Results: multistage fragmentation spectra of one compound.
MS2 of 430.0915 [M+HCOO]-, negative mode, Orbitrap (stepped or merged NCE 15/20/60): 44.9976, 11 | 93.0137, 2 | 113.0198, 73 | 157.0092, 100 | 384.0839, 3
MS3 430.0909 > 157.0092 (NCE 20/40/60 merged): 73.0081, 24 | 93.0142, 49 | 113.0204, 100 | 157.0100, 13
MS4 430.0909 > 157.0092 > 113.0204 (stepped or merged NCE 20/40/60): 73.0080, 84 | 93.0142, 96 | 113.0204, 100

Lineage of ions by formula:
C19H16F4NO6- -(C9H14F3NO5)-> C10H2FO-
Question: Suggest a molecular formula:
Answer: C18H15F4NO4
Question: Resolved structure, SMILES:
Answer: O=C(NCCOCCOC(=O)c1ccc(F)c(F)c1)c1ccc(F)c(F)c1
